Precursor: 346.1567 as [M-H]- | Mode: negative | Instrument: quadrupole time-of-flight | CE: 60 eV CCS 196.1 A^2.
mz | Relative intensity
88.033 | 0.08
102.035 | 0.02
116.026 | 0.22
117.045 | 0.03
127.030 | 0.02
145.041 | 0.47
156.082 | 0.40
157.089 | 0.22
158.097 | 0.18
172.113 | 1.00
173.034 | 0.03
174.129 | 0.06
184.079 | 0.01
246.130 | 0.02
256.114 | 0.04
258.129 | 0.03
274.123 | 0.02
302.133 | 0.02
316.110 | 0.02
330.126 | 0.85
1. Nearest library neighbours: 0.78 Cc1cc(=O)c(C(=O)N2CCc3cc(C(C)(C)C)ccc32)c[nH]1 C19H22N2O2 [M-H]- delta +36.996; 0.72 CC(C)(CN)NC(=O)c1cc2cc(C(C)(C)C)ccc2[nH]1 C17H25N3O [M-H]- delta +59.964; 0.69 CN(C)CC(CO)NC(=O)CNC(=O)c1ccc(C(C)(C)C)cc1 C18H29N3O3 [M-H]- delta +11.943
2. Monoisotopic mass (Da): 347.1634
3. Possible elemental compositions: C21H21N3O2 (+1.7 ppm), C15H26ClN3O4 (+8.0 ppm), C18H22F5N (-9.4 ppm), C11H25N9S2 (-10.0 ppm); 52 CHNOPSFCl formulas within 10 ppm
4. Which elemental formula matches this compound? C21H21N3O2
5. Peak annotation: 330.126 C20H16N3O2-; 172.113 C12H14N-; 157.089 C11H11N-; 156.082 C11H10N-; 145.041 C8H5N2O-
6. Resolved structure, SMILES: CC(C)(C)c1ccc2c(c1)CCN2C(=O)c1n[nH]c(=O)c2ccccc12
7. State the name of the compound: 4-(5-tert-butyl-2,3-dihydro-1H-indole-1-carbonyl)-1,2-dihydrophthalazin-1-one
